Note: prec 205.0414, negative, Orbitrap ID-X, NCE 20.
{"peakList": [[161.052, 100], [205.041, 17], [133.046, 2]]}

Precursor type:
[M-H]-
Formulas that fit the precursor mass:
C5H8ClFN6 (+1.8 ppm), C10H7FN2O2 (-2.3 ppm), C11H11O2P (-4.8 ppm); 5 CHNOPSFCl formulas within 5 ppm
Chemical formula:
C10H7FN2O2
How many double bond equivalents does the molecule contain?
8
Deduced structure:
O=C(O)c1cn[nH]c1-c1ccc(F)cc1
